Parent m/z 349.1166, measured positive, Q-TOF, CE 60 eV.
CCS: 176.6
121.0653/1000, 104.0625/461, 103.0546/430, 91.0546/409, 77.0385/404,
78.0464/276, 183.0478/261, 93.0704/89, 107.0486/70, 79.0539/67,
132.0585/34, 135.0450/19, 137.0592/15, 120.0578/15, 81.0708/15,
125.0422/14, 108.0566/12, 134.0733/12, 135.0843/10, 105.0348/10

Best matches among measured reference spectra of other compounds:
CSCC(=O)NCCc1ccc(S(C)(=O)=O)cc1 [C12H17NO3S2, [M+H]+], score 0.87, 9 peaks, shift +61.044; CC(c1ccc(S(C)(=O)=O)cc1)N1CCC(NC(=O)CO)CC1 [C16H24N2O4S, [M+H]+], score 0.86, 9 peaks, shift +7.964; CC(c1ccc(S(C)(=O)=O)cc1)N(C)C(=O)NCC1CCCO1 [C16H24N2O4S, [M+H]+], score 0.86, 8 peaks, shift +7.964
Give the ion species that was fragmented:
[M+Na]+
Give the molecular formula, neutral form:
C18H18N2O4
Main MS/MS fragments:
121.0653 C8H9O+; 104.0625 C8H8+; 103.0546 C8H7+
Fingerprint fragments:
91.0546 = benzyl/tropylium; 77.0385 = phenyl
Report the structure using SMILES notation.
COc1ccc(OC)c(CNC(=O)Cc2noc3ccccc23)c1
